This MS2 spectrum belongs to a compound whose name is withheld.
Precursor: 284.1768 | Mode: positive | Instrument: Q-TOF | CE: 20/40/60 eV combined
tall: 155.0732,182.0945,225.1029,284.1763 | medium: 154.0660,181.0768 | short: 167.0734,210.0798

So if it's [M+H]+, the molecule itself is 284.1768 - 1.0073 = 283.1695 Da.
Mass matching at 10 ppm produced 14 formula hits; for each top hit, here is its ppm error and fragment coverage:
C9H23ClFN7 +2.7 ppm, 50%
C17H21N3O +3.7 ppm, 80%
C7H19F2N9O +5.2 ppm, 60%
C9H25N5O3S +6.0 ppm, 80%
C12H21F4N3 +8.3 ppm, 48%
Rather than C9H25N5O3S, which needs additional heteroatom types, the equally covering C17H21N3O is selected (+3.7 ppm, RDBE 9).
Given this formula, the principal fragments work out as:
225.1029 C14H13N2O+, loss of C3H9N
210.0798 C13H10N2O+, loss of C4H12N
181.0768 C12H9N2+, loss of C5H13NO
155.0732 C11H9N+, loss of C6H13N2O
154.0660 C11H8N+, loss of C6H14N2O
Fragment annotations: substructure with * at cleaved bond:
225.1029 *C(=O)NC(C)c1ccc(-c2ccncc2)cc1
210.0798 *C(=O)NC(*)c1ccc(-c2ccncc2)cc1
181.0768 *NC(*)c1ccc(-c2ccncc2)cc1
155.0732 *c1ccc(-c2ccncc2)cc1
The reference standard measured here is 3-ethyl-3-methyl-1-{1-[4-(pyridin-4-yl)phenyl]ethyl}urea, C17H21N3O, CCN(C)C(=O)NC(C)c1ccc(-c2ccncc2)cc1.
